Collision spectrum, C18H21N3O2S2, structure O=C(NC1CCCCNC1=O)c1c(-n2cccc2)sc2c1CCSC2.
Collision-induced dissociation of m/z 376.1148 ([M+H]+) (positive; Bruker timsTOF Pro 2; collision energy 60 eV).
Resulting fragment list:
[(80.050 239) | (84.081 246) | (130.066 242) | (141.058 114) | (147.027 141) | (152.983 743) | (154.066 356) | (173.030 301) | (174.038 685) | (180.978 637) | (186.038 568) | (187.045 410) | (188.030 121) | (202.033 999) | (215.040 105) | (248.020 132)]
Ion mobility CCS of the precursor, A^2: 186.4
